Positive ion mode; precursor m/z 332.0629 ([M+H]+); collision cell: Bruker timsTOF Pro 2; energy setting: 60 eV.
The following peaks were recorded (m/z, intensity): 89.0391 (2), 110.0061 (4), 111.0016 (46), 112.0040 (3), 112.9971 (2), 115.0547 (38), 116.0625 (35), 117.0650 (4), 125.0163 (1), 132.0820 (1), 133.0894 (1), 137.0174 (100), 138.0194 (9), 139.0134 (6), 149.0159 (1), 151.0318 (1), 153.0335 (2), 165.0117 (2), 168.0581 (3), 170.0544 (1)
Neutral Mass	331.0546
Formula	C16H14ClN3OS
Groups	amide, benzene ring, imidazole, thiazole, aryl chloride
Smiles	O=C(Cc1cn2ccsc2n1)NC1(c2ccc(Cl)cc2)CC1
